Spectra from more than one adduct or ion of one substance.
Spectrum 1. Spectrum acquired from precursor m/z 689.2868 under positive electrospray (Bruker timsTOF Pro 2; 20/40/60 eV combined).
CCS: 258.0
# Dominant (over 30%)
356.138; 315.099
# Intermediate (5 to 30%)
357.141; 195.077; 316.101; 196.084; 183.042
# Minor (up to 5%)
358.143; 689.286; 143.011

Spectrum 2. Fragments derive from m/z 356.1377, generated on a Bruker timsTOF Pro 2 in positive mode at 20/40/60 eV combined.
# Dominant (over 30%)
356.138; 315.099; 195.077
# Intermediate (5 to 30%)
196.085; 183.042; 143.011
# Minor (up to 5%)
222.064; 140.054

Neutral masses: 333.1488 from 689.2868 as [2M+Na]+; 333.1485 from 356.1377 as [M+Na]+.
Q: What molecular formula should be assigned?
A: C20H19N3O2
Q: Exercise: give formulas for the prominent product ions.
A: from the [M+Na]+ precursor, 315.099 C17H14N3NaO2+, 222.064 C11H9N3NaO+, 196.085 C10H11N3Na+, 183.042 C10H8NaO2+, 143.011 C7H4NaO2+
Q: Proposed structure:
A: c1(-n2cc(C)c(NC(=O)c3ccccc3OCC=C)n2)ccccc1
